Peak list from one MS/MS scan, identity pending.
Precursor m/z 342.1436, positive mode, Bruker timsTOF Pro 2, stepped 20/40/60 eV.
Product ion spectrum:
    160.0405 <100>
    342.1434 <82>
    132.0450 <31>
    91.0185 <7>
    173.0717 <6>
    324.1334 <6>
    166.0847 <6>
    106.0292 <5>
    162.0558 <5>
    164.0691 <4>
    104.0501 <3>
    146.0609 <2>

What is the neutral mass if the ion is [M+H]+? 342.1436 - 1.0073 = 341.1363 Da.
Even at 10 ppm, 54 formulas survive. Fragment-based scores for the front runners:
C16H18F3N3O2 +3.6 ppm, 100%
C18H19N3O4 -3.6 ppm, 100%
C14H15N9O2 +4.3 ppm, 100%
C16H18F3N3O2 and C18H19N3O4 explain the fragments about equally well. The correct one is C16H18F3N3O2 (+3.6 ppm, RDBE 8).
Proposed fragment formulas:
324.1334 C16H17F3N3O+, loss of water (H2O)
166.0847 C7H11F3N+, loss of C9H8N2O2
162.0558 C9H8NO2+, loss of C7H11F3N2
160.0405 C9H6NO2+, loss of C7H13F3N2
106.0292 C6H4NO+, loss of C10H15F3N2O
Substructures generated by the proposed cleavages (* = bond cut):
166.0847 *CC1CCN(CC(F)(F)F)C1
162.0558 *C(=O)c1cccc2oc(C)nc12
160.0405 *C(=O)c1cccc2oc(C)nc12
Taken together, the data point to Cc1nc2c(C(=O)NCC3CCN(CC(F)(F)F)C3)cccc2o1 (C16H18F3N3O2).
